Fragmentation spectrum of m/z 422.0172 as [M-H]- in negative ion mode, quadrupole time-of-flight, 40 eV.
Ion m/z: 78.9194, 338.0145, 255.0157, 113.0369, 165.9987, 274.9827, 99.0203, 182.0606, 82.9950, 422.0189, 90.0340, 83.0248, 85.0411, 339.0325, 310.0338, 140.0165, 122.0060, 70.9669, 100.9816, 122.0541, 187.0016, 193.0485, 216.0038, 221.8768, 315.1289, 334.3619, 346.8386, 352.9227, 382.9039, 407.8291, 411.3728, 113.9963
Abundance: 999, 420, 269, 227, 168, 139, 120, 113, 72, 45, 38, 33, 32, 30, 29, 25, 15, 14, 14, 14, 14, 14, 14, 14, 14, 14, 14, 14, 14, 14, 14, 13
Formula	C17H18BrN3O3S
Smiles	CC(NC(=O)CNC(=O)CNC(=O)c1cccs1)c1ccccc1Br
